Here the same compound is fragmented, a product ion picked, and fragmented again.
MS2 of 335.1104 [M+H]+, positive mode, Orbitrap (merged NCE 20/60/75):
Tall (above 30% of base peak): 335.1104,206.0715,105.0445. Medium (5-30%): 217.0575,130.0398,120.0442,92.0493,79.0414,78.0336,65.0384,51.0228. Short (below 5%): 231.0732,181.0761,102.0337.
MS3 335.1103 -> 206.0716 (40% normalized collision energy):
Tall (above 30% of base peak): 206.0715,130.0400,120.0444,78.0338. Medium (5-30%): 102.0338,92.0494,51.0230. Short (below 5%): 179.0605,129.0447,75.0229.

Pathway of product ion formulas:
C19H13F2N4+ -(C6H5F2N)-> C13H8N3+
FORMULA: C19H12F2N4
SMILES: Fc1ccc(Nc2nc(-c3ccncc3)nc3ccccc23)cc1F
